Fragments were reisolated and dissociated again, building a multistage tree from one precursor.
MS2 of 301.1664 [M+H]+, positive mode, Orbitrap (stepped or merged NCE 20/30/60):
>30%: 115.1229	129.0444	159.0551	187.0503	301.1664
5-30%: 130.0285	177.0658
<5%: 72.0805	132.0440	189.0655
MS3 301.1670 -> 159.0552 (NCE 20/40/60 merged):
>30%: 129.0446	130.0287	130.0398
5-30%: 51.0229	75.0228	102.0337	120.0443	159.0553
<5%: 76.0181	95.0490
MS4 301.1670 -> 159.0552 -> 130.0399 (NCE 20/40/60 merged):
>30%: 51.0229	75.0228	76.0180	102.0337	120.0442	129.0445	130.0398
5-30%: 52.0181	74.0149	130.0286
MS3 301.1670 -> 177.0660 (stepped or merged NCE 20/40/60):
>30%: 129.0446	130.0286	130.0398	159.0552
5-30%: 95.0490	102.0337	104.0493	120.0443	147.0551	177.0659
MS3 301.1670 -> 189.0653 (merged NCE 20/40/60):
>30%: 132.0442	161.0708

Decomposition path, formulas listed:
C16H21N4O2+ -(C7H14N2O)-> C9H7N2O+
C16H21N4O2+ -(C6H12N2)-> C10H9N2O2+
Chemical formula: C16H20N4O2. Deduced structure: CCN1CCN(C(=O)Cn2cnc3ccccc3c2=O)CC1.
